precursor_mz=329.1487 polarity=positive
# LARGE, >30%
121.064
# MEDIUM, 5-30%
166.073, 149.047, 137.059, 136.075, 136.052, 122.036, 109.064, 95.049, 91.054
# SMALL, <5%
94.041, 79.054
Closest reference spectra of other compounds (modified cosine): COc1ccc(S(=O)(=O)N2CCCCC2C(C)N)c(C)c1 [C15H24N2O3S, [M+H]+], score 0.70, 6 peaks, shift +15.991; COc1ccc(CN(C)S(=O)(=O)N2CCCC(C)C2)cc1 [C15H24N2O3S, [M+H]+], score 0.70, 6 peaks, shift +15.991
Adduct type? [M+H]+
Candidate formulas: C13H21ClN6O2 (-0.1 ppm), C18H20N2O4 (-2.7 ppm), C18H26ClFS (-4.1 ppm); 24 CHNOPSFCl formulas within 5 ppm
Write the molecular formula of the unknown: C18H20N2O4
Precursor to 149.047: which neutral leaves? C10H14NO2
Any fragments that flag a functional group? 121.064 = methoxybenzyl, 91.054 = benzyl/tropylium
Structural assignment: COc1ccc(CC(=O)NN=Cc2cccc(OC)c2OC)cc1
MS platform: Orbitrap ID-X
CE: 60% (normalized)
